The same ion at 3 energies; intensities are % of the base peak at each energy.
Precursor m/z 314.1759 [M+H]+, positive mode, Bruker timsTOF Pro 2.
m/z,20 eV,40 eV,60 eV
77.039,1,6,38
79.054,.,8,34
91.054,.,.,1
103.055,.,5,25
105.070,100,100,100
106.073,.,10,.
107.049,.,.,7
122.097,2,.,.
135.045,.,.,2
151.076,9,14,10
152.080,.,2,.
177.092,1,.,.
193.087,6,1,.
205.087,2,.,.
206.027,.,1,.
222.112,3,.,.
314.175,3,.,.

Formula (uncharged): C19H23NO3. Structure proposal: COc1ccc(CCC(=O)NCc2ccc(C)cc2)cc1OC.
